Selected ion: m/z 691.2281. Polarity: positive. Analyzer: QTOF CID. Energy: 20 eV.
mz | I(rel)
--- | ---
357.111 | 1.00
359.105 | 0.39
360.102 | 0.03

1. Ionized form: [2M+Na]+
2. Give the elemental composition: C16H19ClN4O2
